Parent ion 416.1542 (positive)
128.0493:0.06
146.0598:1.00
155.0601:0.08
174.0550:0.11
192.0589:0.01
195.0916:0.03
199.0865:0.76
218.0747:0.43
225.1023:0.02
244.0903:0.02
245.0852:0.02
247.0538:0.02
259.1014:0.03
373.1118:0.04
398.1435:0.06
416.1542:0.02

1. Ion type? [M+H]+
2. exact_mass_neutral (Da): 415.1467
3. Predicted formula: C23H21N5OS
4. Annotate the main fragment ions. 398.1435 C23H20N5S+, 373.1118 C21H17N4OS+, 259.1014 C13H15N4S+, 218.0747 C11H12N3S+, 199.0865 C12H11N2O+, 155.0601 C10H7N2+, 128.0493 C9H6N+
5. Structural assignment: Cc1csc(-c2ccc(N3CCN(C(=O)c4ccc5ccccc5n4)CC3)nc2)n1
6. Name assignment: 2-{4-[5-(4-METHYL-1,3-THIAZOL-2-YL)PYRIDIN-2-YL]PIPERAZINE-1-CARBONYL}QUINOLINE
7. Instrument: Orbitrap ID-X
8. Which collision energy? NCE 45
